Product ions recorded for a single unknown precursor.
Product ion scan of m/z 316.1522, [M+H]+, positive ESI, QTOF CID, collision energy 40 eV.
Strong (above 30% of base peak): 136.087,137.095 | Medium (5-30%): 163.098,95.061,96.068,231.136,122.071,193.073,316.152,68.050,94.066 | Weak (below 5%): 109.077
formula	C14H17N7O2
groups	imidazole; pyrimidine
smiles	Cn1nc(C2CC2)nc1Cn1cnc2c1c(=O)n(C)c(=O)n2C
name	7-[(3-cyclopropyl-1-methyl-1H-1,2,4-triazol-5-yl)methyl]-1,3-dimethyl-2,3,6,7-tetrahydro-1H-purine-2,6-dione
